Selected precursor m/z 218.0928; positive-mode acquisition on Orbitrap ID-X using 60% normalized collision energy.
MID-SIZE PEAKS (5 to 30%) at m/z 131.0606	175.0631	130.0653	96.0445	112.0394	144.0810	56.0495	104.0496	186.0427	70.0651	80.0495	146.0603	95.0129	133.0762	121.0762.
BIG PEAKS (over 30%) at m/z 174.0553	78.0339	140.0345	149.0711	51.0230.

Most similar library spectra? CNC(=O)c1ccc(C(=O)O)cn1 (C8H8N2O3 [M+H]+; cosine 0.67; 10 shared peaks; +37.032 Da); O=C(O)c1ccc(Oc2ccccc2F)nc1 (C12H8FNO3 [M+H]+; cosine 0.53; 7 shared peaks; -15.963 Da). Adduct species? [M+H]+. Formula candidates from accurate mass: C11H11N3O2 (+1.8 ppm), C6H14F3N3S (-2.4 ppm), C8H12FN3O3 (-3.4 ppm), C8H15ClF3N (+4.7 ppm). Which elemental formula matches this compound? C11H11N3O2. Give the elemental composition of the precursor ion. C11H12N3O2+. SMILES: Cc1cc(C)n(-c2ccc(C(=O)O)cn2)n1.
